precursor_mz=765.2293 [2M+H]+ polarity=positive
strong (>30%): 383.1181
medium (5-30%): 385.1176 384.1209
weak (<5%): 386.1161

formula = C19H18N4O3S
instrument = Bruker timsTOF Pro 2
collision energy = 20 eV
ccs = 257.4
